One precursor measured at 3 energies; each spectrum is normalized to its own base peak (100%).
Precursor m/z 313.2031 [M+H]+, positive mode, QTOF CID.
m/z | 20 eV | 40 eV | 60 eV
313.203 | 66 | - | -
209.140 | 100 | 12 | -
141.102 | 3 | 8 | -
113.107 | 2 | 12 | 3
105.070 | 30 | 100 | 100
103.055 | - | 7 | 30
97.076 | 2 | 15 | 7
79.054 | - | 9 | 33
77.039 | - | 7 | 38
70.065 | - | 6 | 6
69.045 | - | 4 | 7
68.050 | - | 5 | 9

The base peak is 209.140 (C10H17N4O+) when the collision energy is low and 105.070 (C8H9+) when it is high.
Main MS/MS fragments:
209.140 C10H17N4O+; 113.107 C6H13N2+; 105.070 C8H9+; 103.055 C8H7+; 97.076 C5H9N2+; 79.054 C6H7+; 77.039 C6H5+
Q: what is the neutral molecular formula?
C18H24N4O
Give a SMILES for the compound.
CC(c1ccccc1)N1CCC(NC(=O)C(C)n2ccnc2)C1
